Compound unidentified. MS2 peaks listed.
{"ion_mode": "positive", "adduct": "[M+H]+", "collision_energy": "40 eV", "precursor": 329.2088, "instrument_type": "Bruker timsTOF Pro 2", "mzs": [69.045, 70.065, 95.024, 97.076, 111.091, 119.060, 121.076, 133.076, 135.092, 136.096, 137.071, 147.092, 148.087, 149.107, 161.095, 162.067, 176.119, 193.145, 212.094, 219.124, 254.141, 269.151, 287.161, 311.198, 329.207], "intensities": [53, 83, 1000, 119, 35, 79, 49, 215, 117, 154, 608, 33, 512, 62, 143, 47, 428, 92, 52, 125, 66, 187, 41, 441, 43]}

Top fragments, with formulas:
311.198 C17H23N6+, 176.119 C10H14N3+, 148.087 C8H10N3+, 137.071 C7H9N2O+, 95.024 C4H3N2O+
State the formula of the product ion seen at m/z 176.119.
C10H14N3+
List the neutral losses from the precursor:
H2O (water) to 311.198
Q: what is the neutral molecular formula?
C17H24N6O
Ring/double-bond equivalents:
9
Please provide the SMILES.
C1CN(C)CCN1c1ccc(NC(=O)c2cnn(C(C)C)c2)nc1
